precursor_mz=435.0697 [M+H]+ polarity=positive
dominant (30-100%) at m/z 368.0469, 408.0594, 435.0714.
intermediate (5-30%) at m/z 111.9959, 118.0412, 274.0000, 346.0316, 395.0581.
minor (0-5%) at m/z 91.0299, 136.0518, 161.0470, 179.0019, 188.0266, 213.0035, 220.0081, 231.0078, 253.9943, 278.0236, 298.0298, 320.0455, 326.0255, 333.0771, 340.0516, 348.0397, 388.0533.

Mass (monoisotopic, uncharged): 434.0618. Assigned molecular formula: C17H10ClF3N8O. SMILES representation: O=C(Nc1ccc(-n2cncn2)nc1)c1cnn(-c2ncccc2Cl)c1C(F)(F)F. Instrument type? Bruker timsTOF Pro 2. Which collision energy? 20/40/60 eV combined. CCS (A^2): 204.5.
